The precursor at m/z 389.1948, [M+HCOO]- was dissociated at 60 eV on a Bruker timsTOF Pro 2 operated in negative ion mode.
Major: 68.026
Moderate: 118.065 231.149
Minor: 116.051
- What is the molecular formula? C17H24N6O2
- What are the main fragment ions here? 231.149 C14H19N2O-; 118.065 C8H8N-; 68.026 C2H2N3-
- Tentative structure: CC(C)CC(NC(N)=O)C(=O)NCc1ccc(Cn2cncn2)cc1
- Identity: 2-(carbamoylamino)-4-methyl-N-({4-[(1H-1,2,4-triazol-1-yl)methyl]phenyl}methyl)pentanamide
